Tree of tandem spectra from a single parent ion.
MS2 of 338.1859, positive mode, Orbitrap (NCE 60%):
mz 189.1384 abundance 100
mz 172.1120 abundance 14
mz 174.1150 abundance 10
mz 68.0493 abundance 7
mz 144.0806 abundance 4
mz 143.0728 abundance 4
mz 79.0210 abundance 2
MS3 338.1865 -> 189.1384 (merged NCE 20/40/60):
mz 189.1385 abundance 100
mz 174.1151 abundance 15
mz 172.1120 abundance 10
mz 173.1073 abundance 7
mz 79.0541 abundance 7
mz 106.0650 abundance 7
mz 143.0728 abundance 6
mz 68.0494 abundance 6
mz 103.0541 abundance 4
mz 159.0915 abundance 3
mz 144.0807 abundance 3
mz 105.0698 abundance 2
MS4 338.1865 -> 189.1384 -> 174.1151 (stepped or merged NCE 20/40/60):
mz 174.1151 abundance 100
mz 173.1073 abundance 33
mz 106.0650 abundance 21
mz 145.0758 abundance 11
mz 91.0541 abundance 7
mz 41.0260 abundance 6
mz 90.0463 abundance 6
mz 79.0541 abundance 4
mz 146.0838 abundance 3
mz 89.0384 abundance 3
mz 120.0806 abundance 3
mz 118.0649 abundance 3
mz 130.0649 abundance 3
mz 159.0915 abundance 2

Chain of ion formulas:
C20H24N3O2+ -(C8H7NO2)-> C12H17N2+ -(CH3)-> C11H14N2+
Q: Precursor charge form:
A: [M+H]+
Q: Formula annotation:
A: C20H23N3O2
Q: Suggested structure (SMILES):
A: CCc1ccc(N(C(=O)Nc2ccccc2OC)C2=NCCC2)cc1
